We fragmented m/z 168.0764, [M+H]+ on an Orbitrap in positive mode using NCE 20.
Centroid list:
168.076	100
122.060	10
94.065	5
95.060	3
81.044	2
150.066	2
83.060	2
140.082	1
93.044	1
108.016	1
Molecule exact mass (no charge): 167.0695
Elemental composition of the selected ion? C7H10N3O2+
Best-fit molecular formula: C7H9N3O2
How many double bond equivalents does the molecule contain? 5
What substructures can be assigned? carboxylic acid; aniline nitrogen
Write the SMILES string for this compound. CN(C)c1ccc(C(=O)O)nn1
